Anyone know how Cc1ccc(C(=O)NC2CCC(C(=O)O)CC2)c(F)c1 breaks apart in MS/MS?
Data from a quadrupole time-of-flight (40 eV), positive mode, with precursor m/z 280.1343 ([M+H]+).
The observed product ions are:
m/z 79.0547 6% = C6H7+ | 81.0702 23% = C6H9+ | 109.0457 14% = C7H6F+ | 111.0611 11% = C7H8F+ | 137.0406 100% = C8H6FO+ | 154.0673 18% = C8H9FNO+.
